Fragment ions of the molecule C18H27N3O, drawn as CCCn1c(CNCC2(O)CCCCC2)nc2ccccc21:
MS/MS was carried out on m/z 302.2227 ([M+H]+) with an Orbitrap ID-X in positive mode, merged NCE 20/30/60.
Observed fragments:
[95.0853,0.16] <C7H11+>
[119.0601,0.23] <C7H7N2+>
[123.0916,0.12]
[132.0680,0.16] <C8H8N2+>
[145.0759,0.25] <C9H9N2+>
[156.1383,0.14]
[161.1073,0.23] <C10H13N2+>
[173.1074,1.00] <C11H13N2+>
[284.2127,0.31] <C18H26N3+>
[302.2234,0.33] <C18H28N3O+>
